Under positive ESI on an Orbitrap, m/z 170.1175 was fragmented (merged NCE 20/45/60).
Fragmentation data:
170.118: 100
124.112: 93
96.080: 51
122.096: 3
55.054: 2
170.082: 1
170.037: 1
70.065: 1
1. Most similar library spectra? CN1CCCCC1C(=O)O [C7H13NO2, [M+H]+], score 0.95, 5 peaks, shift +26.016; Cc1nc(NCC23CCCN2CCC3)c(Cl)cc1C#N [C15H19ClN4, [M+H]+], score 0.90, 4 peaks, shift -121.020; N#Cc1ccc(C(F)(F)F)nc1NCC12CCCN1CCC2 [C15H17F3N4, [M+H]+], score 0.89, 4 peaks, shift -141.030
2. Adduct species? [M+H]+
3. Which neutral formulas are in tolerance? C9H15NO2 (-0.3 ppm)
4. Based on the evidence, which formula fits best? C9H15NO2
5. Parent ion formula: C9H16NO2+
6. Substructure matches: carboxylic acid, tertiary amine, piperidine, pyrrolidine
7. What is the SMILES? O=C(O)C1CCCC2CCCN21
8. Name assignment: Octahydroindolizine-5-carboxylic acid
